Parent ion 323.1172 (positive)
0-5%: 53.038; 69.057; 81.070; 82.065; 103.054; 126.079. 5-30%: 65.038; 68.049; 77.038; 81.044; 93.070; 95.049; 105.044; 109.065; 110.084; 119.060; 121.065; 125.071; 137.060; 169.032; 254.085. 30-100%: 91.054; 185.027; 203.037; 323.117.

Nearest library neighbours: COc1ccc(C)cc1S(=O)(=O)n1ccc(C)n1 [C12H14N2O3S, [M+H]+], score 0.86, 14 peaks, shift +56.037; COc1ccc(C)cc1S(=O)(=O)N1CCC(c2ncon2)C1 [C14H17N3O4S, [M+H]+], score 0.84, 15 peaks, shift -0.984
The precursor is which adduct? [M+H]+
What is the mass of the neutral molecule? 322.1100
Predicted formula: C14H18N4O3S
Report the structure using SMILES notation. COc1ccc(C)cc1S(=O)(=O)N1CCC(n2ccnn2)C1
Instrument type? Orbitrap ID-X
Which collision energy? NCE 15/20/30/60 merged
